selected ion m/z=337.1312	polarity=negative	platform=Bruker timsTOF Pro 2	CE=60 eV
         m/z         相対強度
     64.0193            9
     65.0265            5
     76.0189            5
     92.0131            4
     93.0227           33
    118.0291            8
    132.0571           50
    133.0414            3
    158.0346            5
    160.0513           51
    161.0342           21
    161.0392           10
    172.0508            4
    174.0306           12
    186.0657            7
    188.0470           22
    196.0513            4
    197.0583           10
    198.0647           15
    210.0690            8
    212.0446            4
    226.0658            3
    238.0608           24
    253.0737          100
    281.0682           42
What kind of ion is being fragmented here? [M-H]-. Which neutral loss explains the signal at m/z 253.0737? C5H8O. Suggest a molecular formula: C18H18N4O3. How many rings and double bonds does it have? 12. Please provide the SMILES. Cn1nc(-c2ccco2)cc1NC(=O)c1ccc(OCC2CC2)nc1.
